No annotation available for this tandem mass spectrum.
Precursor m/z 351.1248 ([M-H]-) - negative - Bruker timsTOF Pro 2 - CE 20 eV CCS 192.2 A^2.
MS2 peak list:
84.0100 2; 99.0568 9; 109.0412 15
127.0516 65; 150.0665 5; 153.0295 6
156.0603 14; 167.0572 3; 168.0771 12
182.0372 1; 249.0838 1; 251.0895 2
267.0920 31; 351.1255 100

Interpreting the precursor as [M-H]- gives M = 351.1248 + 1.0073, i.e. 352.1321 Da.
Candidates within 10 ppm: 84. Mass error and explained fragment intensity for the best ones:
C14H20N6O3S +0.9 ppm, 100%
C13H22ClFN4O4 +2.0 ppm, 99%
C11H21FN6O4S -2.3 ppm, 99%
C12H22FN4O5P +2.5 ppm, 99%
C12H25N4O4PS -3.8 ppm, 100%
Tie-break: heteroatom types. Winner C14H20N6O3S (+0.9 ppm, RDBE 8); runner-up C12H25N4O4PS needs more element kinds.
Reading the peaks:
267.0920 C11H15N4O2S-, loss of C3H4N2O
168.0771 C7H10N3O2-, loss of C7H9N3OS
156.0603 C6H10N3S-, loss of C8H9N3O3
127.0516 C5H7N2O2-, loss of C9H12N4OS
109.0412 C5H5N2O-, loss of C9H14N4O2S
These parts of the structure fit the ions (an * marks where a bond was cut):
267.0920 *C1CC(O)CN1C(=O)Nc1nnc(CCCC)s1
168.0771 *N1CC(O)CC1c1nc(C)no1
156.0603 *Nc1nnc(CCCC)s1
127.0516 *NC(=O)N1CC(O)CC1*
Identified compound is (2R,4R)-N-(5-butyl-1,3,4-thiadiazol-2-yl)-4-hydroxy-2-(3-methyl-1,2,4-oxadiazol-5-yl)pyrrolidine-1-carboxamide; C14H20N6O3S; CCCCc1nnc(NC(=O)N2CC(O)CC2c2nc(C)no2)s1
